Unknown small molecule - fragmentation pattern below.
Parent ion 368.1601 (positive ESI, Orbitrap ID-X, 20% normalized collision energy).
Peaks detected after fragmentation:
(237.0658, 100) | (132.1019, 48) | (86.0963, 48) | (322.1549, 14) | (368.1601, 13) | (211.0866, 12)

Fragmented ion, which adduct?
[M+H]+
Empirical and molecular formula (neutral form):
C20H21N3O4
Propose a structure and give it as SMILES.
CC(C)CC(NC(=O)Nc1cccc(-c2nc3ccccc3o2)c1)C(=O)O
